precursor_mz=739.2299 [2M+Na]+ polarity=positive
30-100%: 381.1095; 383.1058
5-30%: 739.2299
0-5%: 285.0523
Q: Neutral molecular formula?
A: C18H19ClN4O2
Q: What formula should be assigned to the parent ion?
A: C36H38Cl2N8NaO4+
Q: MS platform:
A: Bruker timsTOF Pro 2
Q: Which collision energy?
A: stepped 20/40/60 eV
Q: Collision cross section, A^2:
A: 279.4
